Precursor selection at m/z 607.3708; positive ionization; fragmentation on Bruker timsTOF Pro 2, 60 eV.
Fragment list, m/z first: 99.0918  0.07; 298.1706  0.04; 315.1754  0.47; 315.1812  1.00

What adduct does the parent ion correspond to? [2M+Na]+. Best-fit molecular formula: C15H24N4O2. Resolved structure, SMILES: O=C(CC1CCCCC1O)N1CCCC(n2ccnn2)C1.
